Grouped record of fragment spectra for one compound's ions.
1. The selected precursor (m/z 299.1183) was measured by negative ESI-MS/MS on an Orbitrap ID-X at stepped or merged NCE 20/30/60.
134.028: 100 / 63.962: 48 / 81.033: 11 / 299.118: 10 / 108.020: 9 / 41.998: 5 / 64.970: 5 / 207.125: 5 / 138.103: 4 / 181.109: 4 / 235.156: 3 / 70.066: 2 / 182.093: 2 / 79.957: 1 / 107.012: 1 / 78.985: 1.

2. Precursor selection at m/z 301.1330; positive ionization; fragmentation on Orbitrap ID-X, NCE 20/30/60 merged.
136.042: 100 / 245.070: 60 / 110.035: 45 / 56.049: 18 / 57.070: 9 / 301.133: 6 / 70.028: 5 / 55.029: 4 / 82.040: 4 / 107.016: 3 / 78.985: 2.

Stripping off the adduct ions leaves 300.1256 from 299.1183 as [M-H]-; 300.1257 from 301.1330 as [M+H]+.
Which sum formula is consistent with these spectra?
C12H20N4O3S
Assign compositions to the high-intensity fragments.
from the [M+H]+ precursor, 245.070 C8H13N4O3S+; 136.042 C4H10NO2S+; 110.035 C4H4N3O+; 57.070 C4H9+; 56.049 C3H6N+
SMILES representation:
CC(C)(C)n1cc(NC(=O)N2CCS(=O)(=O)CC2)cn1
